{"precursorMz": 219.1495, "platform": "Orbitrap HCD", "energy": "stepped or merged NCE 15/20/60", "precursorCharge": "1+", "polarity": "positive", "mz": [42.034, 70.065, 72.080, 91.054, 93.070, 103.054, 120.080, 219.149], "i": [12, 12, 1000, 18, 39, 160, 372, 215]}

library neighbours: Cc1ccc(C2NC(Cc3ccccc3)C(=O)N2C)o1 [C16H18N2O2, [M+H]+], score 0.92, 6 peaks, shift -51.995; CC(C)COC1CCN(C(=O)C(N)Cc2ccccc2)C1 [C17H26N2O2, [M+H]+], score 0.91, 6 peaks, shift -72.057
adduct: [M+H]+
candidate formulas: C13H18N2O (+1.4 ppm), C10H19FN2O2 (-3.8 ppm)
formula: C13H18N2O
precursor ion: C13H19N2O+
groups: lactam; secondary amine; benzene ring
name: (5R)-(+)-2,2,3-Trimethyl-5-benzyl-4-imidazolidinone
smiles: CN1C(=O)C(Cc2ccccc2)NC1(C)C
